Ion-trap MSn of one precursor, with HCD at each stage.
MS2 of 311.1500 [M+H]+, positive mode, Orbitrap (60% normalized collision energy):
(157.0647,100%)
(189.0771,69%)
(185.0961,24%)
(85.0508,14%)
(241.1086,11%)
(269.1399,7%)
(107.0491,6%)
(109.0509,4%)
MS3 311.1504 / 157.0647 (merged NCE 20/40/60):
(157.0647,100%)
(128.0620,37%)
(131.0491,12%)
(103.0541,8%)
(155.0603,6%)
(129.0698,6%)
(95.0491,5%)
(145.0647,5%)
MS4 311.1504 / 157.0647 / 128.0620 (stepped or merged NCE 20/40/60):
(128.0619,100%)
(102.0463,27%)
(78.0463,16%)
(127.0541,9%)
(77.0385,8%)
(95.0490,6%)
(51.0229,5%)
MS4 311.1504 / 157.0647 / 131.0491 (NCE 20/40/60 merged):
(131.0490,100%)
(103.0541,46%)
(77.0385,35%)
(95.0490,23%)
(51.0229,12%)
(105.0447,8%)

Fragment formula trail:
C17H19N4O2+, minus C6H10N4O gives C11H9O+, minus CHO gives C10H8+
C17H19N4O2+, minus C6H10N4O gives C11H9O+, minus C2H2 gives C9H7O+
Which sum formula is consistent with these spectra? C17H18N4O2. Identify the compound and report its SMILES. CCOc1ccc(C2C3=C(CCCC3=O)Nc3ncnn32)cc1.
